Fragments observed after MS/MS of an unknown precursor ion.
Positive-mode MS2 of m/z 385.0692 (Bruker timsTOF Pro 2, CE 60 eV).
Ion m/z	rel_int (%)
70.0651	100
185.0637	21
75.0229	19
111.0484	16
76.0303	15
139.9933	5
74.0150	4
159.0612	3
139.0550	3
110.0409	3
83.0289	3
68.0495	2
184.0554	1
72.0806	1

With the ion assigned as [M+H]+, the free molecule has mass 385.0692 - 1.0073 = 384.0619.
formula_candidates=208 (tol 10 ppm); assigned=C16H17FN2O4S2; error=+1.4 ppm; rdbe=9
Peak-by-peak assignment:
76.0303 C6H4+, loss of C10H14FN2O4S2
75.0229 C6H3+, loss of C10H15FN2O4S2
74.0150 C6H2+, loss of C10H16FN2O4S2
70.0651 C4H8N+, loss of C12H10FNO4S2; pyrrolinium (proline/pyrrolidine immonium)
Structure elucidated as C1CCN(S(=O)(=O)c2ccc(S(=O)(=O)Nc3cccc(F)c3)cc2)C1; its formula is C16H17FN2O4S2.
